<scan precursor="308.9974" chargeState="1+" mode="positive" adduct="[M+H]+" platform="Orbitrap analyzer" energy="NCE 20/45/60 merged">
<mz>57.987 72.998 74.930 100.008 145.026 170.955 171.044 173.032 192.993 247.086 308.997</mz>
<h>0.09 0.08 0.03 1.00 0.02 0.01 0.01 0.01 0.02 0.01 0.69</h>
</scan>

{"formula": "C10H7F3N2O2S2", "groups": "sulfonamide; benzene ring; thiazole; trifluoromethyl", "smiles": "c1cnc(NS(=O)(=O)c2cccc(C(F)(F)F)c2)s1"}
